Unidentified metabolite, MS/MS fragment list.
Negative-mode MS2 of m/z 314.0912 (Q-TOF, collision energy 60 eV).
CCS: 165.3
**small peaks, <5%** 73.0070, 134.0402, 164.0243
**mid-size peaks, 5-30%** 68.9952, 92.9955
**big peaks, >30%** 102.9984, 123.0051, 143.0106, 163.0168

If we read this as [M-H]-, the neutral should be 314.0912 + 1.0073 = 315.0985 Da.
How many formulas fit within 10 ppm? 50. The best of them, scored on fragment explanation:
C14H13F4N3O -3.2 ppm, 99%
C9H19FN3O6P -3.4 ppm, 95%
C9H11F2N9O2 -6.0 ppm, 93%
With C14H13F4N3O, the peak at m/z 68.9952 becomes CF3-; with C9H19FN3O6P it stays unassigned.
Taking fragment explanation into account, C14H13F4N3O ranks highest (-3.2 ppm; RDBE 8).
Key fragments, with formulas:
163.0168 C7H3F4-, loss of C7H9N3O
143.0106 C7H2F3-, loss of C7H10FN3O
123.0051 C7HF2-, loss of C7H11F2N3O
68.9952 CF3-, loss of C13H12FN3O
These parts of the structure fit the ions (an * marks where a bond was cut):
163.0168 *c1ccc(F)cc1C(F)(F)F
68.9952 *C(F)(F)F
The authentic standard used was 4-fluoro-2-(trifluoromethyl)-N-(1,3,4-trimethyl-1H-pyrazol-5-yl)benzamide, C14H13F4N3O, SMILES c1(NC(=O)c2ccc(F)cc2C(F)(F)F)c(C)c(C)nn1C.
